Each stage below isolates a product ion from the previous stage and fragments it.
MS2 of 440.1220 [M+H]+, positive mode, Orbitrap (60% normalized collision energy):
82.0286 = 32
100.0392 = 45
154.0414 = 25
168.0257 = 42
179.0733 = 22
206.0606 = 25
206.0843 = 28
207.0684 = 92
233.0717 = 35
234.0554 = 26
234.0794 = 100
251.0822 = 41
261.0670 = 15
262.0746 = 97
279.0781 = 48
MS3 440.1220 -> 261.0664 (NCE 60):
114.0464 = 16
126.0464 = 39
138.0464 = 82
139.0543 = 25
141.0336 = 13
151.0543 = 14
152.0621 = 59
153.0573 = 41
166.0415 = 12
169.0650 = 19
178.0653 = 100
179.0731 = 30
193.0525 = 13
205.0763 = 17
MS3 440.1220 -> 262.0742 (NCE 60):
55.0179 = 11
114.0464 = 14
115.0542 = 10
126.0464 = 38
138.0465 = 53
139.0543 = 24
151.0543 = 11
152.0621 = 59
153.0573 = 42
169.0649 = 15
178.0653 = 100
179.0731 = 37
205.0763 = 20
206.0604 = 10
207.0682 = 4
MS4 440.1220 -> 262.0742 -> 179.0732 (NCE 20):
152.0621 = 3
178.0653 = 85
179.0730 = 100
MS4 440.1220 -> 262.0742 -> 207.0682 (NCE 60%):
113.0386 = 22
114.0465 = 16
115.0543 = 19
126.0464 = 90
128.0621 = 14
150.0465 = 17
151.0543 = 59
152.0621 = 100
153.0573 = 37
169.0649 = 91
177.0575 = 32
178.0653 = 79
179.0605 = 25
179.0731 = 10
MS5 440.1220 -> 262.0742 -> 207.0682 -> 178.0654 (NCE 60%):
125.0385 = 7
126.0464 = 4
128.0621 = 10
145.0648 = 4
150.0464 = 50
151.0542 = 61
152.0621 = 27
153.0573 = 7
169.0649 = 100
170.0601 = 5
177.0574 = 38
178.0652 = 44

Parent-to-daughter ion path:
C23H17F3N3O3+ -(C7H7F3NO)-> C16H10N2O2+ -(C2HNO)-> C14H9NO+ -(CHO)-> C13H8N+
Question: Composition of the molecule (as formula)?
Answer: C23H16F3N3O3
Question: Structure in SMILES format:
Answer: O=C(Nc1cccc(C(F)(F)F)c1)c1cccc2cc(Oc3cc(CO)ncn3)ccc12
